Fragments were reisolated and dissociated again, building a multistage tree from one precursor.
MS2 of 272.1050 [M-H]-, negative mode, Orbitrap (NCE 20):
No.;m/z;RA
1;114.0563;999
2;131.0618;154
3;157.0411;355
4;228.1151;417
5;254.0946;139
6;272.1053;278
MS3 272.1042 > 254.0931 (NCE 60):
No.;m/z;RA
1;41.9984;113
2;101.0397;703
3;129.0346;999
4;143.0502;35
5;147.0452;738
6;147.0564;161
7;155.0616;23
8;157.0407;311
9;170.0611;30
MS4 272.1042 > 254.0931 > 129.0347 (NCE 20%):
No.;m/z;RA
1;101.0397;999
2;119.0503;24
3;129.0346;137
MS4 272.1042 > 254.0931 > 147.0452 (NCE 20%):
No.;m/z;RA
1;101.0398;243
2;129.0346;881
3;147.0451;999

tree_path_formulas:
C14H14N3O3- -(H2O)-> C14H12N3O2-
Formula	C14H15N3O3
Smiles	O=C(O)C1CCCN1C(=O)Cc1[nH]nc2ccccc12
